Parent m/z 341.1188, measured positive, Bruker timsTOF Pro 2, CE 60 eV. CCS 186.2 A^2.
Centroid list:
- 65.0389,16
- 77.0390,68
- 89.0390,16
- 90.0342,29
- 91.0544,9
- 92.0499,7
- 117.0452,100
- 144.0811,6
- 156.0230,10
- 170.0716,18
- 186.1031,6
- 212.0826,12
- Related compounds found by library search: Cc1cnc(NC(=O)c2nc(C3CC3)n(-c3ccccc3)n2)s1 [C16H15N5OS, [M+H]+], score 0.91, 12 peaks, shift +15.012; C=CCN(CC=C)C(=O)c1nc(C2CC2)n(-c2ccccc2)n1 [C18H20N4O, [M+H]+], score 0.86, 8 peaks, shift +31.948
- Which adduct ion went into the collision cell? [M+H]+
- Exact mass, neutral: 340.1106
- Provide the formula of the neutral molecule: C16H16N6OS
- Composition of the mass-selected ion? C16H17N6OS+
- Fragment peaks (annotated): 212.0826 C12H10N3O+; 186.1031 C11H12N3+; 170.0716 C10H8N3+; 156.0230 C5H6N3OS+; 77.0390 C6H5+
- Notable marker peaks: 77.0390 = phenyl
- Propose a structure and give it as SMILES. CCc1nnc(NC(=O)c2nc(C3CC3)n(-c3ccccc3)n2)s1
